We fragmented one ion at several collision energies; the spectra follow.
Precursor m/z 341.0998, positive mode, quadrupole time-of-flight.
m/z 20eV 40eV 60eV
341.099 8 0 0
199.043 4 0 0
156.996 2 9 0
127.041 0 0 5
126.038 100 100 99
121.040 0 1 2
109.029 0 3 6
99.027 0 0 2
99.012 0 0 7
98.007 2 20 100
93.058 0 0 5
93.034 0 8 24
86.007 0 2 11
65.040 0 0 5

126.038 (C6H8NS+) rules the low-energy spectrum, and 98.007 (C4H4NS+) rules the high-energy one.
1. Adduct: [M+H]+
2. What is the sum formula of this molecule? C15H20N2O3S2
3. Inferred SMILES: CCC(NS(=O)(=O)c1ccc(OC(C)C)cc1)c1nccs1
